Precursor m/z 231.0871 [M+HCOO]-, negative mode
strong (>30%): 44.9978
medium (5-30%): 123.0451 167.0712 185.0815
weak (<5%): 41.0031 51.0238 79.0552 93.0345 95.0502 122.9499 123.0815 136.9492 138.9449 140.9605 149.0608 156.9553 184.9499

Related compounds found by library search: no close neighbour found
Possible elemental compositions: C9H14O4 (-1.7 ppm)
Which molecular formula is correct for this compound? C9H14O4
Top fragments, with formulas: 185.0815 C9H13O4-; 167.0712 C9H11O3-; 123.0815 C8H11O-; 123.0451 C7H7O2-; 44.9978 CHO2-
What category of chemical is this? Furanones
Which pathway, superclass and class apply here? Polyketides; Linear polyketides
Annotation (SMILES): CC(O)CC1=CC(C(C)O)OC1=O
Instrument: Orbitrap ID-X, MSn scans merged into one pseudo-MS2
CE: stepped or merged NCE 15/20/40/60
